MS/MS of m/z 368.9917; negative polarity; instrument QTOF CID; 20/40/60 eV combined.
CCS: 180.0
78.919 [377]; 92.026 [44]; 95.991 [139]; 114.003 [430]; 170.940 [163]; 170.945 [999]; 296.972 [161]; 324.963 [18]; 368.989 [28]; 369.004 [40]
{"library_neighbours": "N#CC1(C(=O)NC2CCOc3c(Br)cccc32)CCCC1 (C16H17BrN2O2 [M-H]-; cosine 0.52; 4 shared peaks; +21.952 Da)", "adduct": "[M-H]-", "neutral_mass": "369.9987", "formula": "C14H15BrN2O3S", "diagnostic_ions": "78.919 = bromide", "smiles": "CC(Oc1ccc(Br)cc1)C(=O)NCc1nc(CO)cs1"}
